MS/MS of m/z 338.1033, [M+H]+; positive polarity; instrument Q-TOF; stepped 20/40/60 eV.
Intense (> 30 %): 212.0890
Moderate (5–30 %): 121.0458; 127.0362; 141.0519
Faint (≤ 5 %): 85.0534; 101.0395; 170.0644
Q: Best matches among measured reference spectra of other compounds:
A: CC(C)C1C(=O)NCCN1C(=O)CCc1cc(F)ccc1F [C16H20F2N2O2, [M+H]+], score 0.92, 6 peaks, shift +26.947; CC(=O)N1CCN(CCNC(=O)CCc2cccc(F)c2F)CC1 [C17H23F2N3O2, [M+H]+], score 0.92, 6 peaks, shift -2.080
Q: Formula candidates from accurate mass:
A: C7H22Cl2N7O2P (+3.1 ppm), C17H17F2NO2S (+3.6 ppm), C10H21ClFNO8 (+6.1 ppm); 76 CHNOPSFCl formulas within 10 ppm
Q: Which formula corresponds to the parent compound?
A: C17H17F2NO2S
Q: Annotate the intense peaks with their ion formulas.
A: 212.0890 C11H12F2NO+; 141.0519 C8H7F2+; 127.0362 C7H5F2+
Q: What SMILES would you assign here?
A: Fc1ccc(F)c(CCC(=O)NCCS(=O)c2ccccc2)c1
